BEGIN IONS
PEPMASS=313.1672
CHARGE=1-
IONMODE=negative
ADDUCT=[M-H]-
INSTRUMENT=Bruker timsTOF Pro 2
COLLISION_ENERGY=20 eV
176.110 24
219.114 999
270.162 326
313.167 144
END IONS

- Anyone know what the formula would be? C17H22N4O2
- What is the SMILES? c1cc(O)ccc1C1CCN(C(=O)NCc2c[nH]nc2C)CC1
